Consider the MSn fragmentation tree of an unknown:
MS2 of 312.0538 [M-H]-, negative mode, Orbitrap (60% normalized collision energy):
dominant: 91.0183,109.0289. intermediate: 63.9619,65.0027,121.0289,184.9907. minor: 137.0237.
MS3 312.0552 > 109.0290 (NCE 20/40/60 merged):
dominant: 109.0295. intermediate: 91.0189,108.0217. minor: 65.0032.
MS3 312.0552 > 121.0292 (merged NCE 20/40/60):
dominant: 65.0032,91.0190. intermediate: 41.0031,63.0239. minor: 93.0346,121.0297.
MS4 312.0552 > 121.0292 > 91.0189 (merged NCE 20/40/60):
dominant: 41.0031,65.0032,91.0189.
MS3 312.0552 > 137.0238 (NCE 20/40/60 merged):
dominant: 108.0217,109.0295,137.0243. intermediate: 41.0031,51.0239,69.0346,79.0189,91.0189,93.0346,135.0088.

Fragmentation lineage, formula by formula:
C13H14NO6S- -(C7H9NO4S)-> C6H5O2-
C13H14NO6S- -(C6H9NO4S)-> C7H5O2- -(CH2O)-> C6H3O-
FORMULA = C13H15NO6S
SMILES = CC1CCC(C(=O)O)N1S(=O)(=O)c1ccc2c(c1)OCO2
